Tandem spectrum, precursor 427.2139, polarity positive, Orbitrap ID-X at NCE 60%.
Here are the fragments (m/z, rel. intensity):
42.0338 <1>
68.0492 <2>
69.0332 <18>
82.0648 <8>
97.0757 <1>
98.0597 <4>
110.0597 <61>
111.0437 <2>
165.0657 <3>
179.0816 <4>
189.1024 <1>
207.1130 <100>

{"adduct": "[M+H]+", "formula": "C23H27FN4O3", "name": "Paliperidone", "smiles": "C1CCC(O)c2nc(C)c(CCN3CCC(c4noc5cc(F)ccc45)CC3)c(=O)n21"}
